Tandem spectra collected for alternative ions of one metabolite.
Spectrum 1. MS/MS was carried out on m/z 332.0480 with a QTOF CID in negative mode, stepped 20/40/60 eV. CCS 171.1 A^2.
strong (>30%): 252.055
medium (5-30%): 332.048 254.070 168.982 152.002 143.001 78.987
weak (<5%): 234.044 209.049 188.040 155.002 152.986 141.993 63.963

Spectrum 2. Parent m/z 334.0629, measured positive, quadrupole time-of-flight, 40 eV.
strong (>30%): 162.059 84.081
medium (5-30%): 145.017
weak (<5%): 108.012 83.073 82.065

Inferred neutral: 333.0553 from 332.0480 as [M-H]-; 333.0556 from 334.0629 as [M+H]+
{"formula": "C12H16ClN3O4S", "fragments": "from the [M-H]- precursor, 252.055 C11H11ClN3O2-, 168.982 C6H2ClN2O2-, 152.002 C6H3ClN3-, 143.001 C5H4ClN2O-, 78.987 CH3O2S-", "smiles": "CS(=O)(=O)N1CCCCC1C(=O)Nc1ncc(Cl)cc1O"}
